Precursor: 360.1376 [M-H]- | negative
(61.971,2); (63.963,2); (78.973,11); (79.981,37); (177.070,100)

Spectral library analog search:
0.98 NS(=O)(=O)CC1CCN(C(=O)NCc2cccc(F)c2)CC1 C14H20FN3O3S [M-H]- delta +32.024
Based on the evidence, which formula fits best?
C18H23N3O3S
Peak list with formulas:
177.070 C6H13N2O2S-; 79.981 H2NO2S-; 78.973 HNO2S-
How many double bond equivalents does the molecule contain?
9
Q: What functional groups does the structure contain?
sulfonamide, urea, benzene ring, piperidine
Inferred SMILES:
NS(=O)(=O)CC1CCN(C(=O)NCc2ccc3ccccc3c2)CC1
Which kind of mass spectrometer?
Bruker timsTOF Pro 2
CE:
40 eV
Collision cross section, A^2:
189.3
